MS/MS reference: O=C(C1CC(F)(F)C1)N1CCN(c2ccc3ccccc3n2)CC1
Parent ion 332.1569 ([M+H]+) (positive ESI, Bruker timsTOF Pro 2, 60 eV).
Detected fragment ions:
71.030[258] C4H4F+;91.036[367] C4H5F2+;98.061[75] C5H8NO+;99.024[81] C5H4FO+;101.039[62] C5H6FO+;128.050[999] C6H7FNO+;
144.081[158];145.078[179];157.077[106] C7H10FN2O+;169.077[77] C8H10FN2O+;171.092[930] C8H12FN2O+;197.108[62]
